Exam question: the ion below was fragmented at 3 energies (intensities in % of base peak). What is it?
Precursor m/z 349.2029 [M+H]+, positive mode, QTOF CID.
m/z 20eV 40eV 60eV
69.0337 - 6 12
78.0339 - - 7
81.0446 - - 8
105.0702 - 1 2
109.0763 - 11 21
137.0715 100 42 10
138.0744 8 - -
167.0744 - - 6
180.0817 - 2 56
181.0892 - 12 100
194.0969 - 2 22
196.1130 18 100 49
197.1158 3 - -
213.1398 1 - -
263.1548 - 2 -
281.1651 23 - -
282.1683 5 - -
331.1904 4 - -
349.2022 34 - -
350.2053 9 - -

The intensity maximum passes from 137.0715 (C7H9N2O+) at low energy to 181.0892 (C13H11N+) at high energy.
Q: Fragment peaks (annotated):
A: 281.1651 C18H21N2O+; 196.1130 C14H14N+; 194.0969 C14H12N+; 181.0892 C13H11N+; 180.0817 C13H10N+; 137.0715 C7H9N2O+; 109.0763 C6H9N2+; 69.0337 C4H5O+
Q: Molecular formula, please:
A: C21H24N4O
Q: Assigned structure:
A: Cc1ccc(CC(NC(=O)CCCn2cccn2)c2ccccn2)cc1
